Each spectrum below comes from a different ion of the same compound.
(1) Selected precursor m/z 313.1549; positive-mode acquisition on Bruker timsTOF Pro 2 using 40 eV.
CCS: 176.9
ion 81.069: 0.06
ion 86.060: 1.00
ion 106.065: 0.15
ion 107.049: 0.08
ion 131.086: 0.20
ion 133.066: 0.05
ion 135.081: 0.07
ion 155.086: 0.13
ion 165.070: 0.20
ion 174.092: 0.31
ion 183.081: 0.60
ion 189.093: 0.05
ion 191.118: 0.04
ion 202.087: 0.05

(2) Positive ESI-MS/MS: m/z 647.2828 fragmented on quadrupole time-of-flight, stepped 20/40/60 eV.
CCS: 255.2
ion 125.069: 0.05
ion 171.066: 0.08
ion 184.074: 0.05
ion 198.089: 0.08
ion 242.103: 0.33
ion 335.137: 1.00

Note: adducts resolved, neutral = 312.1476 from 313.1549 as [M+H]+, 312.1468 from 647.2828 as [2M+Na]+.
{"formula": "C18H20N2O3", "fragments": "from the [M+H]+ precursor, 183.081 C13H11O+; 174.092 C11H12NO+; 165.070 C13H9+; 106.065 C7H8N+; 86.060 C4H8NO+", "smiles": "NC(=O)CCCNC(=O)C(Oc1ccccc1)c1ccccc1", "name": "4-(2-phenoxy-2-phenylacetamido)butanamide"}
